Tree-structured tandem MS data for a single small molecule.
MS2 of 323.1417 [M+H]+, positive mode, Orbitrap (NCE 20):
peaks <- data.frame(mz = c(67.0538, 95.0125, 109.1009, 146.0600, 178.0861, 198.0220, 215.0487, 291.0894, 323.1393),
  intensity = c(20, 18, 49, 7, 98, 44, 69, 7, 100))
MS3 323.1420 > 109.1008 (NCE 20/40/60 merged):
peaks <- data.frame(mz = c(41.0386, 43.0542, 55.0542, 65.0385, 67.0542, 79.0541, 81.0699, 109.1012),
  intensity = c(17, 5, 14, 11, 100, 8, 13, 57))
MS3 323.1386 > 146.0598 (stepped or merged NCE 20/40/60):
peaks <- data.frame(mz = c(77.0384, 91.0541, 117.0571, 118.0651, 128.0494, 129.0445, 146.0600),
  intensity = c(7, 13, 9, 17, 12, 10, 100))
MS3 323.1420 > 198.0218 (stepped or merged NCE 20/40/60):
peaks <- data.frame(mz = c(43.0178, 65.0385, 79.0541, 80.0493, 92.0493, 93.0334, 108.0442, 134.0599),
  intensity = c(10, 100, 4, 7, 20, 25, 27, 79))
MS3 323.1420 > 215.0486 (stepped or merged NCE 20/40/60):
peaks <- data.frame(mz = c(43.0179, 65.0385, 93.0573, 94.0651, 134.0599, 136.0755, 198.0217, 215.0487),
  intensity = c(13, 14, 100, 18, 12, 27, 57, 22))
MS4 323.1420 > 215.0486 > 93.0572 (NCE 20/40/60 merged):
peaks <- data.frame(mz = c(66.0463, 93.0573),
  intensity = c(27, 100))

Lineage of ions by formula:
C16H23N2O3S+ -(C8H10N2O3S)-> C8H13+
C16H23N2O3S+ -(C8H15N)-> C8H8NO3S+
C16H23N2O3S+ -(C8H12)-> C8H11N2O3S+ -(C2H4NO3S)-> C6H7N+
FORMULA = C16H22N2O3S
SMILES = CC(=O)Nc1ccc(S(=O)(=O)NCC2CC3CCC2C3)cc1
